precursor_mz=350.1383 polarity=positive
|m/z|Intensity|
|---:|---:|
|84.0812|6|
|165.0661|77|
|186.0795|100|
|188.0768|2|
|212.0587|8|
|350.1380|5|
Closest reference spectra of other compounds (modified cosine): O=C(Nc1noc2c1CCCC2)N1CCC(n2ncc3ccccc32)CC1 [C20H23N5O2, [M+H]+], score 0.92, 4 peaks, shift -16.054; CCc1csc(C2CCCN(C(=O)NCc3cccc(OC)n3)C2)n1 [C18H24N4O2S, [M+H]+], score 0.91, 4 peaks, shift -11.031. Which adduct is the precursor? [M+H]+. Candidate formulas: C16H20ClN5O2 (+1.3 ppm), C14H21F6NS (+3.2 ppm), C14H16F5N5 (-4.5 ppm), C17H15N7O2 (+6.6 ppm); 69 CHNOPSFCl formulas within 10 ppm. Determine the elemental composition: C16H20ClN5O2. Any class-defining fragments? 84.0812 = tetrahydropyridinium (piperidine type). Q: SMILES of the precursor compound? O=C(Nc1noc2c1CCCC2)N1CCC(n2cc(Cl)cn2)CC1. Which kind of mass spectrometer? Bruker timsTOF Pro 2. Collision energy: 20 eV. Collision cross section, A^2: 184.5.
